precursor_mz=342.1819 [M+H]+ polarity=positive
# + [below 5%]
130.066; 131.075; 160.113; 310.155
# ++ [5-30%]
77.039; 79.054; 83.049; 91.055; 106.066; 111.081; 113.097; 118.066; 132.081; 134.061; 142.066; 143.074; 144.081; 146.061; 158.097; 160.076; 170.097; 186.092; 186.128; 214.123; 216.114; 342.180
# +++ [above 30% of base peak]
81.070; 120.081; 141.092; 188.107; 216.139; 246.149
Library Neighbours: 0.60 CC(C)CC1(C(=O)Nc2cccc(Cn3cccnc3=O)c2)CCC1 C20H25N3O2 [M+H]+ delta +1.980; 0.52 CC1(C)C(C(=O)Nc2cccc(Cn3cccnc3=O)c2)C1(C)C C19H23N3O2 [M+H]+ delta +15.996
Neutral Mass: 341.1739
Formula: C19H23N3O3
Smiles: C1CCC1(CCOC)C(=O)Nc1cccc(Cn2cccnc2=O)c1
Instrument: Bruker timsTOF Pro 2
Collision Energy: 20/40/60 eV combined
Ccs: 184.8
